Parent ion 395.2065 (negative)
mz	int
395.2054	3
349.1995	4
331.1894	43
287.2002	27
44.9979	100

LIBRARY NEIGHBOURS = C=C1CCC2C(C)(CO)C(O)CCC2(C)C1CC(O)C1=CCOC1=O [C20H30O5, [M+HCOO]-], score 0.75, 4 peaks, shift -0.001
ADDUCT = [M+HCOO]-
FORMULA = C20H30O5
NEUTRAL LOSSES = CH2O2 (formic acid from the adduct) to 349.1995
RDBE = 6
NP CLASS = Terpenoids; Diterpenoids; Labdane diterpenoids
NAME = Andropanolide
SMILES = C=C1CCC2C(C)(CO)C(O)CCC2(C)C1CC=C1C(=O)OCC1O
INSTRUMENT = Orbitrap ID-X
COLLISION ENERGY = NCE 20
